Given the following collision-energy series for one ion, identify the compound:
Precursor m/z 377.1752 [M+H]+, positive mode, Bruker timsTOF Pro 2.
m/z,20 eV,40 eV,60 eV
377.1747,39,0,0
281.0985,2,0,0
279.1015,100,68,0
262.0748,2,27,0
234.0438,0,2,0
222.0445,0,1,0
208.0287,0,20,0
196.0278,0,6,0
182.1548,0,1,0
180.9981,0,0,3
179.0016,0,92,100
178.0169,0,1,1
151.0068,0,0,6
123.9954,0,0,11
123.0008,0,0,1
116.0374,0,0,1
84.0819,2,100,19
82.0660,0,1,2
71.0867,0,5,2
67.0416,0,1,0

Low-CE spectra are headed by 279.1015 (C13H16ClN4O+); high-CE spectra are headed by 179.0016 (C8H4ClN2O+).
Deduce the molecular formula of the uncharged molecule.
C19H25ClN4O2
Please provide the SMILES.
CCC(CC)C(=O)N1CCC(NC(=O)c2n[nH]c3ccc(Cl)cc23)CC1
